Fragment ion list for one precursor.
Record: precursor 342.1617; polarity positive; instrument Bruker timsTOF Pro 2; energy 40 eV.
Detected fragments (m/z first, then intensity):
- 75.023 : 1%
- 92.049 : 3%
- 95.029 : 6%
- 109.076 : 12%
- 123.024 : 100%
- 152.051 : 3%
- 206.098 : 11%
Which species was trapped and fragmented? [M+H]+
What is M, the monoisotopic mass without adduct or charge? 341.1540
PRECURSOR_FORMULA: C19H21FN3O2+
Annotate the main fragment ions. 206.098 C12H13FNO+, 123.024 C7H4FO+, 109.076 C6H9N2+, 95.029 C6H4F+, 92.049 C6H6N+
Ion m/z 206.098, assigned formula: C12H13FNO+
Which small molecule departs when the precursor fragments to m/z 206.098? C7H8N2O
Empirical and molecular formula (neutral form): C19H20FN3O2
What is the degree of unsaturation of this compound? 11
Q: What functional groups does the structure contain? amide; benzene ring; pyridine; piperidine; aryl fluoride
Proposed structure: O=C(NCc1cccnc1)C1CCN(C(=O)c2ccccc2F)CC1
